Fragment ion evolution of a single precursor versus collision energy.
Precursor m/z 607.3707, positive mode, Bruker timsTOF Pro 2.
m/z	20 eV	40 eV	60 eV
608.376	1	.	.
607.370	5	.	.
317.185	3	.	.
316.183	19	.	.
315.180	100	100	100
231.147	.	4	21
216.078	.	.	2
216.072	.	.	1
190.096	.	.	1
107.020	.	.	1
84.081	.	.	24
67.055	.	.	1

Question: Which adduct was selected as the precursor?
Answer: [2M+Na]+
Question: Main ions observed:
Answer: 315.180 C15H24N4NaO2+; 231.147 C12H20N2NaO+; 84.081 C5H10N+
Question: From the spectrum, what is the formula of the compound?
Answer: C15H24N4O2
Question: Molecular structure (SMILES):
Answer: Cc1nc(C2(NC(=O)NC3CCCCC3)CCCC2)no1
Question: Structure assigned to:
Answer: 1-cyclohexyl-3-[1-(5-methyl-1,2,4-oxadiazol-3-yl)cyclopentyl]urea
